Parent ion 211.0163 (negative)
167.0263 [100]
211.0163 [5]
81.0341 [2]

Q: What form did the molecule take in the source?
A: [M-H]-
Q: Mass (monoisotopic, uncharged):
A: 212.0240
Q: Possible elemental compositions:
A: C8H11ClF2S (-1.1 ppm), C10H9ClO3 (-2.1 ppm), C6H7F3N2OS (+2.2 ppm), C5H6F2N2O5 (-4.3 ppm); 7 CHNOPSFCl formulas within 5 ppm
Q: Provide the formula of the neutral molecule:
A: C10H9ClO3
Q: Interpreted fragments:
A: 167.0263 C9H8ClO-
Q: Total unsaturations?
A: 6
Q: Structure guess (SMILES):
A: C(=O)(O)C1COc2ccc(Cl)cc2C1
Q: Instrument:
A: Orbitrap ID-X
Q: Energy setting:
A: NCE 15/20/60 merged
